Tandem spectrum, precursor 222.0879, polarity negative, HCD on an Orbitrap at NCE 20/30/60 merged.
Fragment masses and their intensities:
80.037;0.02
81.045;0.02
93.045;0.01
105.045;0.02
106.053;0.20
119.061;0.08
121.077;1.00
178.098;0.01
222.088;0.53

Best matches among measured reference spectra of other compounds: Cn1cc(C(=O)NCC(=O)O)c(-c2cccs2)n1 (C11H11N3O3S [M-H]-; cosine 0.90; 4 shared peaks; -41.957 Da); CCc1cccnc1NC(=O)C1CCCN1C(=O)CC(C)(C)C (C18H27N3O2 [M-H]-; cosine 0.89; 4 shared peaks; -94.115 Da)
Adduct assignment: [M-H]-
What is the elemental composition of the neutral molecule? C10H13N3O3
Write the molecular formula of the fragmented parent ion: C10H12N3O3-
Assign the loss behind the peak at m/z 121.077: C3H3NO3
Assigned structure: N1(C)C(=O)CC(C(=O)O)C1c1ccnn1C
